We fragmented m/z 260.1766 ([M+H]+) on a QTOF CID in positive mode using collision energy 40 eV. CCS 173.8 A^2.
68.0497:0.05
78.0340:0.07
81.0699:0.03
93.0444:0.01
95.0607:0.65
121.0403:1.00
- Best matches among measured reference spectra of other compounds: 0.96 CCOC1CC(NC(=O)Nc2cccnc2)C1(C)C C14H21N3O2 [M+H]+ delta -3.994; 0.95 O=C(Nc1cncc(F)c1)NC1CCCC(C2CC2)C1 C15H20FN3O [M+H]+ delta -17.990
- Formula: C15H21N3O
- Translate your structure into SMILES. O=C(Nc1cccnc1)NC1CCCC(C2CC2)C1
